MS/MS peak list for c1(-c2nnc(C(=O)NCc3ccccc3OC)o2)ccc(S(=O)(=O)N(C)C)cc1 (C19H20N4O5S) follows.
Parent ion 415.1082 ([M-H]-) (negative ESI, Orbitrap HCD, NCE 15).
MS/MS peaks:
41.998=98(CNO-) 94.980=12 252.044=100(C10H10N3O3S-)
